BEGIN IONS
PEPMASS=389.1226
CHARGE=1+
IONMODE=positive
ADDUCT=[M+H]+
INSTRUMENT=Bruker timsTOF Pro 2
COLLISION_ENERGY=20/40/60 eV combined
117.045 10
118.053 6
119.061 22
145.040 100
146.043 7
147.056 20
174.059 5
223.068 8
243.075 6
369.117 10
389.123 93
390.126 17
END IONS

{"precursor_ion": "C19H16F3N4O2+", "fragments": "369.117 C19H15F2N4O2+, 147.056 C8H7N2O+, 145.040 C8H5N2O+, 119.061 C7H7N2+, 117.045 C7H5N2+", "formula": "C19H15F3N4O2", "groups": "amide, lactam, benzene ring, pyridine, piperazine, trifluoromethyl", "smiles": "O=C1NCCN(C(=O)c2c[nH]c3ncccc23)C1c1ccc(C(F)(F)F)cc1"}
